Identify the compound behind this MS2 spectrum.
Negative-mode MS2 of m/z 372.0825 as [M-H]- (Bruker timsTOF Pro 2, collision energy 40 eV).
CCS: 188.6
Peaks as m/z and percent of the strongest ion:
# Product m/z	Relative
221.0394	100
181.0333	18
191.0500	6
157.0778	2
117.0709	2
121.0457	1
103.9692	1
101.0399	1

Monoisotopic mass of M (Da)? 373.0896
Precursor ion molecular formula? C18H15FN3O3S-
Which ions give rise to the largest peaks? 181.0333 C9H9O2S-
Fragment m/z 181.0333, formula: C9H9O2S-
The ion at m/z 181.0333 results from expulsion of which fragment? C9H6FN3O
Composition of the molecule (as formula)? C18H16FN3O3S
Sum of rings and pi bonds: 12
Present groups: sulfonamide, benzene ring, aryl fluoride
Output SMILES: Cc1ccc(F)cc1-c1nnc(NS(=O)(=O)c2ccc3c(c2)CCC3)o1
